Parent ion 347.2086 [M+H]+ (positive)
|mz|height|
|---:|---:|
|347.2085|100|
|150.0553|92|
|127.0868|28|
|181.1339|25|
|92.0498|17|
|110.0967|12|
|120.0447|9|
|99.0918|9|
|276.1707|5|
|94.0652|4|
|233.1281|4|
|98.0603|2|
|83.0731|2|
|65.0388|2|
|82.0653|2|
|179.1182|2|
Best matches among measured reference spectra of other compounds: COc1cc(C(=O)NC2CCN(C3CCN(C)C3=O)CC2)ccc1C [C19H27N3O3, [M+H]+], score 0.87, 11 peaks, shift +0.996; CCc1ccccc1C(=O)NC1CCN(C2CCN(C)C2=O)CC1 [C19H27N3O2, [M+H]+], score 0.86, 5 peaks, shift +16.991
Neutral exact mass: 346.2005
State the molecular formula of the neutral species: C18H26N4O3
Formula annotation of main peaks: 181.1339 C10H17N2O+; 150.0553 C8H8NO2+; 127.0868 C6H11N2O+; 110.0967 C7H12N+; 92.0498 C6H6N+
Give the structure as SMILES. COc1nc(C)ccc1C(=O)NC1CCN(C2CCN(C)C2=O)CC1
Which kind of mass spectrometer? Bruker timsTOF Pro 2
Collision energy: 20/40/60 eV combined
CCS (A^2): 187.4
